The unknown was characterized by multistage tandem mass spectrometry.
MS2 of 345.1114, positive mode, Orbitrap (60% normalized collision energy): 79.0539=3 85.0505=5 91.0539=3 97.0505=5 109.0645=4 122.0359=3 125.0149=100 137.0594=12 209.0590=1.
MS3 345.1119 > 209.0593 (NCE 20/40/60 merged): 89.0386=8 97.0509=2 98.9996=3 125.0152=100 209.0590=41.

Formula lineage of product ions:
C17H18ClN4O2+ -(C3H9ClN4)-> C14H9O2+
{"adduct": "[M+H]+", "formula": "C17H17ClN4O2", "smiles": "Clc1ccc(COc2c(CNc3ncn[nH]3)cccc2OC)cc1"}
